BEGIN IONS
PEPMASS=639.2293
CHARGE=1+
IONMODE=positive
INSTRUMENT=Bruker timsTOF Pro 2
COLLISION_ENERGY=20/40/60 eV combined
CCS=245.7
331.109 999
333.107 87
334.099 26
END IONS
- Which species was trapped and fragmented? [2M+Na]+
- What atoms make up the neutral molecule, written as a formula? C15H20N2O3S
